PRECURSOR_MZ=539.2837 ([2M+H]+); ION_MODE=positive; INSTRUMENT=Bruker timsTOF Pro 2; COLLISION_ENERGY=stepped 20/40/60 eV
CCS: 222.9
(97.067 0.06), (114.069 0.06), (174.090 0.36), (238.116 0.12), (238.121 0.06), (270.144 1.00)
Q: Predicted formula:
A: C12H19N3O4
Q: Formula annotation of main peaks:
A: 270.144 C12H20N3O4+
Q: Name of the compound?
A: N-{2-[5-(methoxymethyl)-2-oxo-2,3-dihydro-1,3,4-oxadiazol-3-yl]ethyl}cyclopentanecarboxamide
Q: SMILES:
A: COCc1nn(CCNC(=O)C2CCCC2)c(=O)o1
